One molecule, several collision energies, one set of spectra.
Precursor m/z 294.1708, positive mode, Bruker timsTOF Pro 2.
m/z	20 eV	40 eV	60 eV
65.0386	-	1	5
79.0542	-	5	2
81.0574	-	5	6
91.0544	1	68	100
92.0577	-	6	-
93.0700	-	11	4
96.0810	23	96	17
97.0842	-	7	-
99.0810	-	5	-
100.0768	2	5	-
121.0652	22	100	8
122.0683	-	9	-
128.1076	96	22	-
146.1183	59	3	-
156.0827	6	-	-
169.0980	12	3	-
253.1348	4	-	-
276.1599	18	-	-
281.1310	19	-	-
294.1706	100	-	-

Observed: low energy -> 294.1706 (C16H24NO4+) base peak; high energy -> 91.0544 (C7H7+) base peak.
Question: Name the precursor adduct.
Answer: [M+H]+
Question: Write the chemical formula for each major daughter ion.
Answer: 276.1599 C16H22NO3+, 146.1183 C7H16NO2+, 128.1076 C7H14NO+, 121.0652 C8H9O+, 96.0810 C6H10N+, 93.0700 C7H9+, 91.0544 C7H7+
Question: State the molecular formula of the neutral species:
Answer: C16H23NO4
Question: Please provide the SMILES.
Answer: COCC1(O)CCN(C(=O)Cc2ccccc2OC)CC1
